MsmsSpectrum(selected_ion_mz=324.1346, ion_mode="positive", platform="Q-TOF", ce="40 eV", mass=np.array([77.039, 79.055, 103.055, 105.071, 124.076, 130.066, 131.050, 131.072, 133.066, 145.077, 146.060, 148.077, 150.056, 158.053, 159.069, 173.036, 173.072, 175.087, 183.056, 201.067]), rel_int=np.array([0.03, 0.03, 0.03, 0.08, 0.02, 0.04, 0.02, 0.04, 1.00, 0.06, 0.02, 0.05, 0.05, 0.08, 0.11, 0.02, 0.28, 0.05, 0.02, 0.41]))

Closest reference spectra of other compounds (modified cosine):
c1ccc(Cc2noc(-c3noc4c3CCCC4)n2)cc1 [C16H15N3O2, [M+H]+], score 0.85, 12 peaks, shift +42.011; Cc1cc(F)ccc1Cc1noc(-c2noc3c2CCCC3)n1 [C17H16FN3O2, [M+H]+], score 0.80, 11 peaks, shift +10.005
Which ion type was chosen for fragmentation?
[M+H]+
Which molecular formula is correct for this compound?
C18H17N3O3
Informative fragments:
77.039 = phenyl
SMILES:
c1cc2c(cc1Cc1noc(-c3noc4c3CCCC4)n1)CCO2
Proper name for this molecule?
3-{3-[(2,3-dihydro-1-benzofuran-5-yl)methyl]-1,2,4-oxadiazol-5-yl}-4,5,6,7-tetrahydro-1,2-benzoxazole
